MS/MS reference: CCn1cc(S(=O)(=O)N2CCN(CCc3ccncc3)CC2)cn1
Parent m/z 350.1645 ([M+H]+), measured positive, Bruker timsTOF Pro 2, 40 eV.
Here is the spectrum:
MZ=81.0451, y=0.033, label=C4H5N2+
MZ=82.0538, y=0.026, label=C4H6N2+
MZ=97.0769, y=0.794, label=C5H9N2+
MZ=99.0929, y=0.147, label=C5H11N2+
MZ=109.0773, y=0.559, label=C6H9N2+
MZ=159.0229, y=0.232
MZ=257.1074, y=1.000, label=C10H17N4O2S+
MZ=259.1046, y=0.085
CCS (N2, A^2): 180.6
